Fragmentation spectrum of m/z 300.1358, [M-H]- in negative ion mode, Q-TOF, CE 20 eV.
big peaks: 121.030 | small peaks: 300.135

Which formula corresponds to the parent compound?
C16H19N3O3
Major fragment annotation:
121.030 C7H5O2-
Which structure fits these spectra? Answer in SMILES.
CC(C)n1cc(C(=O)N2CCOc3cc(O)ccc3C2)cn1
